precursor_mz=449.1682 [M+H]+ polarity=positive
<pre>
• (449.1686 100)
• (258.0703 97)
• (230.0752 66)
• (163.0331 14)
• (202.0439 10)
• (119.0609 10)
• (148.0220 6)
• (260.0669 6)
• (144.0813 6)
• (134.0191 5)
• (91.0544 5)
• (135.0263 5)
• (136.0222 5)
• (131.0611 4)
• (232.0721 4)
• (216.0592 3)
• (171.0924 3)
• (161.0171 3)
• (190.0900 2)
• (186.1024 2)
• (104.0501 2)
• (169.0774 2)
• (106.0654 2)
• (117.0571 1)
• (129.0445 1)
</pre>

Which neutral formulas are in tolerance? C23H29ClF4S (-1.2 ppm), C21H28N4O3S2 (+1.4 ppm), C16H34FN2O5PS2 (-4.8 ppm), C31H22F2O (-6.6 ppm), C28H23F3O2 (-9.1 ppm); 242 CHNOPSFCl formulas within 10 ppm
Formula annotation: C21H28N4O3S2
Top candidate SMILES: CC(C)CN(C(=O)CSc1nc(C2CC2)n(-c2ccccc2)n1)C1CCS(=O)(=O)C1
Instrument: Bruker timsTOF Pro 2
Collision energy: stepped 20/40/60 eV
Collision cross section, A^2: 207.5
